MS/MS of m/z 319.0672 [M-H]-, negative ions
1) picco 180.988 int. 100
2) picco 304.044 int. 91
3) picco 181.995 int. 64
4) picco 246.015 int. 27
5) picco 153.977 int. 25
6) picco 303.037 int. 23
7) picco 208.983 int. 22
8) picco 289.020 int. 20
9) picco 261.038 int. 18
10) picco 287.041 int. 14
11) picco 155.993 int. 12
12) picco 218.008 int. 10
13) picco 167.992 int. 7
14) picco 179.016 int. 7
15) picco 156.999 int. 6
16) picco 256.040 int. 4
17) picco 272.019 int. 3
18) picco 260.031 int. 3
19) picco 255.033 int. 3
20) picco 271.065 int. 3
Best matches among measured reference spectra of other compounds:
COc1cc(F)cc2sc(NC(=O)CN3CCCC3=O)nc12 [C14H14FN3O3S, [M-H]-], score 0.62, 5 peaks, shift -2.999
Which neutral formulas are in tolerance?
C14H13FN4O2S (+0.5 ppm), C9H16F4N4S2 (-2.4 ppm), C9H16N6O3S2 (+6.1 ppm), C19H13ClN2O (+8.9 ppm), C10H14F5N2O2P (+9.9 ppm); 75 CHNOPSFCl formulas within 10 ppm
Give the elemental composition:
C14H13FN4O2S
Ring/double-bond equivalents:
10
Inferred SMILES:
COc1cc(F)cc2sc(NC(=O)c3cnn(C)c3C)nc12
MS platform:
Bruker timsTOF Pro 2
Collision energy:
40 eV
Collision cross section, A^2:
175.6
